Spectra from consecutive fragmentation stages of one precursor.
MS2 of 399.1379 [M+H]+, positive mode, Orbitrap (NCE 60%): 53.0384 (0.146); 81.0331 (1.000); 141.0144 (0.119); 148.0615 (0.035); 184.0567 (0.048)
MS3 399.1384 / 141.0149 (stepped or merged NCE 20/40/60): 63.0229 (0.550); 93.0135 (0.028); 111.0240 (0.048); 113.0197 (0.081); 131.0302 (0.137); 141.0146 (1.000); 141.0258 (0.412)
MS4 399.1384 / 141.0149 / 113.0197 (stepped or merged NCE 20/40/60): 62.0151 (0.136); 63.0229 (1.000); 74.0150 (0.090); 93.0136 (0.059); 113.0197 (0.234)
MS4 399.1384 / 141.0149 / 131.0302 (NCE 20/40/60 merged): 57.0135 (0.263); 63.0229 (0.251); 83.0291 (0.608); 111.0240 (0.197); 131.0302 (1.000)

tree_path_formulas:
C19H17F2N6O2+, minus C12H14N6O gives C7H3F2O+, minus CO gives C6H3F2+
formula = C19H16F2N6O2
smiles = O=C(NCCn1ncc2c(NCc3ccco3)ncnc21)c1ccc(F)cc1F
